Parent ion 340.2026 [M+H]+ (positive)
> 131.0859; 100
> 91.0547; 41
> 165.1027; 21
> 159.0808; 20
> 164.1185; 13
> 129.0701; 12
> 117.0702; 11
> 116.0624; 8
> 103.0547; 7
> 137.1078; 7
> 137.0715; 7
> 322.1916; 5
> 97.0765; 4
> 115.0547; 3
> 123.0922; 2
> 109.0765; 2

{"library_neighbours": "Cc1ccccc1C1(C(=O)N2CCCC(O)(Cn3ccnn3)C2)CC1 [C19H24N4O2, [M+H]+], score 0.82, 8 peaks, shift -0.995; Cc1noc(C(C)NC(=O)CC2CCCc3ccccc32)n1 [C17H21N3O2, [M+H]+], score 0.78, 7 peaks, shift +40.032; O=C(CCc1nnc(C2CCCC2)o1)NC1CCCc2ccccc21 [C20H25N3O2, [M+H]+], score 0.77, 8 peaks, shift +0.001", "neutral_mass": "339.1947", "formula": "C20H25N3O2", "smiles": "CCn1ccnc1C1OCCC1NC(=O)C1(Cc2ccccc2)CC1", "instrument": "Bruker timsTOF Pro 2", "collision_energy": "40 eV", "ccs": "181.0"}
